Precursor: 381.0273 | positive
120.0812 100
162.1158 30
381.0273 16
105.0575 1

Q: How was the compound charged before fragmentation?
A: [M+H]+
Q: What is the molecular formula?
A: C16H17BrN2O2S
Q: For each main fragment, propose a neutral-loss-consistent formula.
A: 162.1158 C10H14N2+, 120.0812 C8H10N+
Q: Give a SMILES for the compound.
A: O=S(=O)(c1ccc(Br)cc1)N1CCN(c2ccccc2)CC1
Q: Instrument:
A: Bruker timsTOF Pro 2
Q: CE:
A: 20/40/60 eV combined
Q: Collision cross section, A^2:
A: 177.3
